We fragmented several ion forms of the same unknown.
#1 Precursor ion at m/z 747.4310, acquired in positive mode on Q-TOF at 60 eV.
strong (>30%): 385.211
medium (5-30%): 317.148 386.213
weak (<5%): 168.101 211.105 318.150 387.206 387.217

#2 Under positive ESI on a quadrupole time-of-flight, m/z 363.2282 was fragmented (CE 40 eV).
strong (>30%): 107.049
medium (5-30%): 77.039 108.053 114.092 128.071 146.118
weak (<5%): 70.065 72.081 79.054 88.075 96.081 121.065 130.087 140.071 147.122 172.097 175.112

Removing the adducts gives 362.2209 from 747.4310 as [2M+Na]+; 362.2209 from 363.2282 as [M+H]+.
formula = C20H30N2O4
fragments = from the [M+H]+ precursor, 146.118 C7H16NO2+, 128.071 C6H10NO2+, 114.092 C6H12NO+, 107.049 C7H7O+, 77.039 C6H5+
smiles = O(c1ccccc1CNC(=O)N1CC(C)OC(COC)C1)C1CCCC1
name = N-{[2-(cyclopentyloxy)phenyl]methyl}-2-(methoxymethyl)-6-methylmorpholine-4-carboxamide
